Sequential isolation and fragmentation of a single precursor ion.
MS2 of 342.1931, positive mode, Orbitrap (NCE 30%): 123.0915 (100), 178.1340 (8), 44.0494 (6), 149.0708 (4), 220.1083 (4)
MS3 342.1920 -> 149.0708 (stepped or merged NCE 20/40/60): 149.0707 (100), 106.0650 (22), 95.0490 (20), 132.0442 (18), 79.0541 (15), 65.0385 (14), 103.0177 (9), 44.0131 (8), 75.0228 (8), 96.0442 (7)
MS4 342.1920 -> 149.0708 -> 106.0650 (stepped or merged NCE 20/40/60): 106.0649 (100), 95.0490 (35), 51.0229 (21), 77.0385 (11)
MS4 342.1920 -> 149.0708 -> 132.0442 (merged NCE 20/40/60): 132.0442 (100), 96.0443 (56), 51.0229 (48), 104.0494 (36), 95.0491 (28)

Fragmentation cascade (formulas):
C18H24N5O2+ -(C10H15N3O)-> C8H9N2O+ -(CHNO)-> C7H8N+
C18H24N5O2+ -(C10H15N3O)-> C8H9N2O+ -(H3N)-> C8H6NO+
{"adduct": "[M+H]+", "formula": "C18H23N5O2", "smiles": "CCn1cnc2c1CCN(C(C)C(=O)Nc1ccc(C(N)=O)cc1)C2"}
